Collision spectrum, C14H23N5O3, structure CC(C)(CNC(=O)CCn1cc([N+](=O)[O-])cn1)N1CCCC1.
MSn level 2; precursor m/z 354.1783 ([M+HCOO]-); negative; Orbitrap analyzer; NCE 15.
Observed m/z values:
```text
pic 44.9977 intensité 100
pic 112.0147 intensité 7 [C3H2N3O2-]
pic 274.1553 intensité 47
pic 308.1720 intensité 50 [C14H22N5O3-]
```
